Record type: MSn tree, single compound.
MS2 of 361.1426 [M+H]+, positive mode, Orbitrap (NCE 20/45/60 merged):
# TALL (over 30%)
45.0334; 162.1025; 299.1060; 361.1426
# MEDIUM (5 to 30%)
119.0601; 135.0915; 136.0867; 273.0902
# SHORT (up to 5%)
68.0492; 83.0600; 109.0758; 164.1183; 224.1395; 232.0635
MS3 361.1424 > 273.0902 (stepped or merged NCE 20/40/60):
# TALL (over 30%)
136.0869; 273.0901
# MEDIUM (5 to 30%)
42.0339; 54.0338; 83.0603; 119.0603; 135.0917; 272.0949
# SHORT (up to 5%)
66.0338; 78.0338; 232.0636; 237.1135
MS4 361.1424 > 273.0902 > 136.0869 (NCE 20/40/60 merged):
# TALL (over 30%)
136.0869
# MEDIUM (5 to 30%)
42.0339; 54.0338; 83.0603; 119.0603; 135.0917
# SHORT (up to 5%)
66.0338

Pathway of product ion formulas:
C18H22ClN4O2+ -(C4H8O2)-> C14H14ClN4+
{"formula": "C18H21ClN4O2", "smiles": "Cc1cc(NCCOCCO)n2nc(-c3ccc(Cl)cc3)c(C)c2n1"}
